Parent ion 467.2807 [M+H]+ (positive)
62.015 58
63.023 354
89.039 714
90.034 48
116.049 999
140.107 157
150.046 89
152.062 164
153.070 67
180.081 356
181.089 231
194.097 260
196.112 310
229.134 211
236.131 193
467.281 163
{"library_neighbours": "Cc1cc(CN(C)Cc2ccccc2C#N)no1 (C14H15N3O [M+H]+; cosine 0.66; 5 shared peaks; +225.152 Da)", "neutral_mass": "466.2733", "formula": "C30H34N4O", "precursor_ion": "C30H35N4O+", "fragments": "196.112 C14H14N+, 180.081 C13H10N+, 116.049 C8H6N+, 89.039 C7H5+, 63.023 C5H3+", "groups": "amide; tertiary amine; aniline nitrogen; nitrile; benzene ring; piperazine", "smiles": "c1cccc(-c2ccccc2N2CCN(CCCCCC(=O)NCc3ccc(C#N)cc3)CC2)c1", "instrument": "Orbitrap ID-X, MSn scans merged into one pseudo-MS2", "collision_energy": "stepped or merged NCE 20/40/45/60"}
